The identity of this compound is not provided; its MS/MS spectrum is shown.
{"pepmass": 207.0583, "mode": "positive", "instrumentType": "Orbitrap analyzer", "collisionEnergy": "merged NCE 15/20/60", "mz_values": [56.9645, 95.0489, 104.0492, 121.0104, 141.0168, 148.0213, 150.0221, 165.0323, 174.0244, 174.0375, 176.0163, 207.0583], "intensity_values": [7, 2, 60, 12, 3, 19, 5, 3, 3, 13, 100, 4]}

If [M+H]+ is correct, the neutral compound is 207.0583 - 1.0073 = 206.0510 Da.
Considering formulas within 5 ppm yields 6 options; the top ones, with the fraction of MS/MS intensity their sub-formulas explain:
C9H12ClFO2 +0.2 ppm, 2%
C10H10N2OS -1.7 ppm, 92%
C4H9F3N2O4 -2.0 ppm, 59%
Fragment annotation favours C10H10N2OS, with a -1.7 ppm error and RDBE of 7.
The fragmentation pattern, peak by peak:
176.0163 C9H6NOS+, loss of methylamine (CH5N)
148.0213 C8H6NS+, loss of C2H5NO
For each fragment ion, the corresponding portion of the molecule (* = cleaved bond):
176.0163 *C(=O)c1sccc1-n1cccc1
148.0213 *c1sccc1-n1cccc1
In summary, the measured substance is CNC(=O)c1sccc1-n1cccc1, of composition C10H10N2OS.
